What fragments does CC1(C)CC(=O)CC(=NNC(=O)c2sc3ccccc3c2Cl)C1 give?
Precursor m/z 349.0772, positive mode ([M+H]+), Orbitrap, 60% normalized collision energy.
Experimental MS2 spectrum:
peak_mz: 55.054, h: 8, assignment: C4H7+
peak_mz: 68.013, h: 33, assignment: C3H2NO+
peak_mz: 69.070, h: 11, assignment: C5H9+
peak_mz: 71.085, h: 6, assignment: C5H11+
peak_mz: 83.049, h: 15, assignment: C5H7O+
peak_mz: 124.075, h: 9, assignment: C7H10NO+
peak_mz: 166.971, h: 15, assignment: C8H4ClS+
peak_mz: 194.966, h: 100, assignment: C9H4ClOS+
